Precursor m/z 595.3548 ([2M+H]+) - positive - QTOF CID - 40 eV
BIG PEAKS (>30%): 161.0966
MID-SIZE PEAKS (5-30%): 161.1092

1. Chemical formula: C19H23NO2
2. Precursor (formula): C38H47N2O4+
3. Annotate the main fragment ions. 161.0966 C11H13O+
4. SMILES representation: c1ccc(CNCc2ccc3c(c2)CC(C)(C)O3)cc1CO
